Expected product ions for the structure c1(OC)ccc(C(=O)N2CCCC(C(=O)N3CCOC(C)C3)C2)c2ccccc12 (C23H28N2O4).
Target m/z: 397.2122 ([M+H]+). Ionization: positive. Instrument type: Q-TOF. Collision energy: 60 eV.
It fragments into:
#m/z,intensidade [%],atribuição
114.047,14,C9H6+
127.055,37,C10H7+
128.062,15,C10H8+
129.069,6,C10H9+
142.042,34,C10H6O+
157.065,100,C11H9O+
170.037,4,C11H6O2+
185.060,93,C12H9O2+
Ion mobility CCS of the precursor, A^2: 198.9
